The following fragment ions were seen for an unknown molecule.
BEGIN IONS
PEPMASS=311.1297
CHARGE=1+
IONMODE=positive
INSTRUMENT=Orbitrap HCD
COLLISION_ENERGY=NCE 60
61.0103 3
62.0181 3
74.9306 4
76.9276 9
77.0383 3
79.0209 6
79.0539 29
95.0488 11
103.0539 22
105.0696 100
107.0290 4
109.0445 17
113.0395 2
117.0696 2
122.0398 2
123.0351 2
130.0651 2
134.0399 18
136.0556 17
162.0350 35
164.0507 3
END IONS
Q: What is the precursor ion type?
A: [M+H]+
Q: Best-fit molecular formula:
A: C17H15FN4O
Q: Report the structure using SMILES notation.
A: O=C(NCCc1ccccc1)c1cn(-c2cccc(F)c2)nn1
